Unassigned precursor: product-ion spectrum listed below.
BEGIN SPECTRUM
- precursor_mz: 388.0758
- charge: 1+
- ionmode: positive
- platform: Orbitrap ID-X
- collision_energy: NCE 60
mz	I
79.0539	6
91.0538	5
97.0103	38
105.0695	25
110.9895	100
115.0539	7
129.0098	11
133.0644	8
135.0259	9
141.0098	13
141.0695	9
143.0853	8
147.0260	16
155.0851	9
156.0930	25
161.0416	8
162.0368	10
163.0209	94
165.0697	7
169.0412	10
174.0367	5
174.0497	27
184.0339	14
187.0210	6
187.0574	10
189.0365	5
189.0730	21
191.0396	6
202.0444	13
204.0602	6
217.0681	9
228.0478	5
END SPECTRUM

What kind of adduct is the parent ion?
[M+H-H2O]+
Determine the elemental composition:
C20H20ClNO4S
Output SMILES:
CC(C)(Oc1ccc(Cl)cc1)C(=O)NCC(O)c1ccc(-c2ccsc2)o1
